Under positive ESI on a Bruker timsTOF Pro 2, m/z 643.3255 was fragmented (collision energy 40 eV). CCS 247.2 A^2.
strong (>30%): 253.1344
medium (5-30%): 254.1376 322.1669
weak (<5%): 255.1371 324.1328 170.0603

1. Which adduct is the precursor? [2M+H]+
2. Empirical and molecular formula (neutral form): C18H19N5O
3. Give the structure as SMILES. C1CC(Cn2ccnn2)N(C(=O)c2ccc(C3(C#N)CC3)cc2)C1
4. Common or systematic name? 1-{4-[(2S)-2-[(1H-1,2,3-triazol-1-yl)methyl]pyrrolidine-1-carbonyl]phenyl}cyclopropane-1-carbonitrile
